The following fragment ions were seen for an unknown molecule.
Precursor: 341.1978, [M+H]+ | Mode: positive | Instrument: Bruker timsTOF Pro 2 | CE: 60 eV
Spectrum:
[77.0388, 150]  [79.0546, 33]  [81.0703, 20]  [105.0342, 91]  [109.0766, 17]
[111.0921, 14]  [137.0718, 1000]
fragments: 137.0718 C7H9N2O+, 105.0342 C7H5O+, 79.0546 C6H7+, 77.0388 C6H5+
diagnostic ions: 105.0342 = benzoyl; 77.0388 = phenyl
formula: C19H24N4O2
groups: amide, benzene ring, piperidine, pyrazole
name: N-(1-benzoylpiperidin-4-yl)-1,3,5-trimethyl-1H-pyrazole-4-carboxamide
smiles: Cc1nn(C)c(C)c1C(=O)NC1CCN(C(=O)c2ccccc2)CC1
